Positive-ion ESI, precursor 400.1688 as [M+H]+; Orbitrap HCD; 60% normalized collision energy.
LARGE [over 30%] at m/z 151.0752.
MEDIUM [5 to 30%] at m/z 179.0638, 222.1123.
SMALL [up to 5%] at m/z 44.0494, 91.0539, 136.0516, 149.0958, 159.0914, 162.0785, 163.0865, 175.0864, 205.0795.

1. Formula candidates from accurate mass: C21H25N3O3S (-0.3 ppm), C15H26N7O2PS (+2.2 ppm), C12H25N5O10 (+3.5 ppm), C14H27F5NO4P (+4.4 ppm); 56 CHNOPSFCl formulas within 5 ppm
2. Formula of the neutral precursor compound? C21H25N3O3S
3. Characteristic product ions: 91.0539 = benzyl/tropylium
4. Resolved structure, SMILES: COc1ccc(CC(=O)NCCn2nc(C)c(-c3ccsc3)c2C)cc1OC
